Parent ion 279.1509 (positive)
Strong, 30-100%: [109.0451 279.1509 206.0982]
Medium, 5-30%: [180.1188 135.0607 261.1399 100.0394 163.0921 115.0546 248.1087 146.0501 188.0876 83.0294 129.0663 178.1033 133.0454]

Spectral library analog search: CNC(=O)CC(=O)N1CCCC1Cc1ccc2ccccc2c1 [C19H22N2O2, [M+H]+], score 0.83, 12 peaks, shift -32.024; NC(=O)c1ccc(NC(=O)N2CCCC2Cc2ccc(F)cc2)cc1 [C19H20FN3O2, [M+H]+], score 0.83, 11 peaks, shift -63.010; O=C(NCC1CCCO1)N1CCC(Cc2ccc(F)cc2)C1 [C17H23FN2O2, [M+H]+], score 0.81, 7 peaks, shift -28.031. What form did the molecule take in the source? [M+H]+. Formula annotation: C15H19FN2O2. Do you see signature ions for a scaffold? 109.0451 = fluorobenzyl. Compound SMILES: O=C(CC(=O)N1CCCC1Cc1ccc(F)cc1)NC. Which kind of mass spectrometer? Bruker timsTOF Pro 2. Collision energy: stepped 20/40/60 eV. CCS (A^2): 155.1.
